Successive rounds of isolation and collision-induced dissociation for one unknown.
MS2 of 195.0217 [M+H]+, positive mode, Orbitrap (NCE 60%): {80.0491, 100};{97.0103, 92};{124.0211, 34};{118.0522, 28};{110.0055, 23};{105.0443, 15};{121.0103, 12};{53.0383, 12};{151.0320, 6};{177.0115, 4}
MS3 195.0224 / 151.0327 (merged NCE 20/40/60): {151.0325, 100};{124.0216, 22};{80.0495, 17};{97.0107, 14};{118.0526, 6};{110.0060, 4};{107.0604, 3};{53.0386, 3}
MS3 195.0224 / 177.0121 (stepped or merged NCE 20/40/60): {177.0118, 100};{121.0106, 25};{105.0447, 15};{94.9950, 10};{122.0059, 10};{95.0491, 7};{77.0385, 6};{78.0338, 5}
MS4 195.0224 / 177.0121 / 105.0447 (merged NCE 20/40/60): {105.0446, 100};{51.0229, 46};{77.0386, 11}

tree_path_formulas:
C8H7N2O2S+, minus CO2 gives C7H7N2S+
C8H7N2O2S+, minus H2O gives C8H5N2OS+
Formula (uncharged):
C8H6N2O2S
Give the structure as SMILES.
O=C(O)c1ccc(-c2ccn[nH]2)s1
